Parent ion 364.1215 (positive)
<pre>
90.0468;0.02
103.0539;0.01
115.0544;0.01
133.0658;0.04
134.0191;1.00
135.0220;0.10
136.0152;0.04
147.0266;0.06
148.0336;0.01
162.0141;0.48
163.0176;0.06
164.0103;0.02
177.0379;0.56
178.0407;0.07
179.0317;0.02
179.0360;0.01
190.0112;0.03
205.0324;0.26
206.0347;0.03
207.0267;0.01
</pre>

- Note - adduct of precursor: [M+H]+
- Determine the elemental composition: C18H21NO5S
- What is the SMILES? COc1ccc2sc(C(=O)N(CC(=O)O)C3CCOCC3)c(C)c2c1
- What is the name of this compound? 2-[1-(5-methoxy-3-methyl-1-benzothiophen-2-yl)-N-(oxan-4-yl)formamido]acetic acid
- MS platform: Bruker timsTOF Pro 2
- Collision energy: 60 eV
- CCS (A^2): 183.7
